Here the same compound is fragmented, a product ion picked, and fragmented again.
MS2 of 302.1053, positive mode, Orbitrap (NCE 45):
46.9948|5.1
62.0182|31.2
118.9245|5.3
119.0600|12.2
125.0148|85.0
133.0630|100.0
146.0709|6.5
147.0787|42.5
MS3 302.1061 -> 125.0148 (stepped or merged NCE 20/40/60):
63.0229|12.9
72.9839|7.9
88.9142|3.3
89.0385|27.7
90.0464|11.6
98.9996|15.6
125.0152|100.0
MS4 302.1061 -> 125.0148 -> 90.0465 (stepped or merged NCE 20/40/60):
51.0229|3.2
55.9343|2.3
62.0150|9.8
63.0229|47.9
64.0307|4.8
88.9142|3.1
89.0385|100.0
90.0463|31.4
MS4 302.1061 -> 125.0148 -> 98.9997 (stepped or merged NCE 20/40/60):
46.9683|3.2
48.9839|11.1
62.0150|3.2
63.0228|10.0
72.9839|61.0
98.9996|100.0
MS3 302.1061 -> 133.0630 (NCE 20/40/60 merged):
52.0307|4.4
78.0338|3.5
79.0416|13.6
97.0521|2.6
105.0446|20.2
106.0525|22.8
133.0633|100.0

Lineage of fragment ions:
C16H17ClN3O+ -(C9H11N3O)-> C7H6Cl+ -(Cl)-> C7H6+
C16H17ClN3O+ -(C9H11N3O)-> C7H6Cl+ -(C2H2)-> C5H4Cl+
C16H17ClN3O+ -(C9H10ClO)-> C7H7N3+
Adduct: [M+H]+
Formula: C16H16ClN3O
Smiles: OCCNc1nc2ccccc2n1Cc1cccc(Cl)c1
